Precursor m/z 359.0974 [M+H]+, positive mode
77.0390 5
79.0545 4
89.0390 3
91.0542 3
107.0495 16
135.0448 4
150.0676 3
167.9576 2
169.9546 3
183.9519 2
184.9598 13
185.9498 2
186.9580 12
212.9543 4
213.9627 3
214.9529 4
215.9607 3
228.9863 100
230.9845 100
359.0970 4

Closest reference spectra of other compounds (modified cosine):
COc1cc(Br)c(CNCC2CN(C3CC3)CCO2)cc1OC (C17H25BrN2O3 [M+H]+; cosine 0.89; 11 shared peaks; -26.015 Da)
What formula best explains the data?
C15H23BrN2O3
Q: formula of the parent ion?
C15H24BrN2O3+
Structure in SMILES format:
N1(C)CCOC(CNCc2cc(OC)c(OC)cc2Br)C1
Instrument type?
Bruker timsTOF Pro 2
Collision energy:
20/40/60 eV combined
CCS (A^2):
174.4
